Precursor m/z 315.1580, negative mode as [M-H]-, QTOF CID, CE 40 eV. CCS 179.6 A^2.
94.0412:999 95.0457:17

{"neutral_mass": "316.1648", "candidate_formulas": "C15H20N6O2 (+1.6 ppm), C17H29ClOS (+7.9 ppm), C15H22F6 (+8.6 ppm); 32 CHNOPSFCl formulas within 10 ppm", "formula": "C15H20N6O2", "precursor_ion": "C15H19N6O2-", "fragments": "94.0412 C4H4N3-", "smiles": "CC(C)n1cc(C2OCCC2NC(=O)Nc2ccnnc2)cn1"}
